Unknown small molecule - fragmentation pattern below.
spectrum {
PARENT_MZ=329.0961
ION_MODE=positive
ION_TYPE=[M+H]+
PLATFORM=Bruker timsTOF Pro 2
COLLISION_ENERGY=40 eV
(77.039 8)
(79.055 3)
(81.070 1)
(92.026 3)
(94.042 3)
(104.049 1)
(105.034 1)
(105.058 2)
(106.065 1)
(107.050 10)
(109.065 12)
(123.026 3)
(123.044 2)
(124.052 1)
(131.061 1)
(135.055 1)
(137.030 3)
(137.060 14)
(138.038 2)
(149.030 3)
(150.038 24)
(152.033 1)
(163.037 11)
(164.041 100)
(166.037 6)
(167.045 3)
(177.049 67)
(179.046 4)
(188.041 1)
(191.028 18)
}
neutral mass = 328.0882
precursor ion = C17H17N2O3S+
formula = C17H16N2O3S
rdbe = 11
groups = amide; methoxy; benzene ring; thiazole
smiles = COc1ccc(OCC(=O)Nc2nc3ccc(C)cc3s2)cc1
